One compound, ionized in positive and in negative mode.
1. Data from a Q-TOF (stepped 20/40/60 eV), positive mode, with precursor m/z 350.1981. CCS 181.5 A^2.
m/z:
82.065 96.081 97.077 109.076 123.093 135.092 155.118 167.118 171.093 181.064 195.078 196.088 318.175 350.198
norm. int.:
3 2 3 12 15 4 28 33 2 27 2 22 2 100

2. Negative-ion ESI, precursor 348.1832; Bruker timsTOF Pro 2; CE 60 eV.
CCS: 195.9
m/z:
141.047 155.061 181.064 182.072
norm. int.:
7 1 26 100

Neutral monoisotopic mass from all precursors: 349.1908 from 350.1981 as [M+H]+; 349.1905 from 348.1832 as [M-H]-.
formula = C20H23N5O
fragments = from the [M-H]- precursor, 182.072 C11H8N3-
smiles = COCCn1nc(C)c(CNc2c(C#N)cnc3c(C)cccc23)c1C
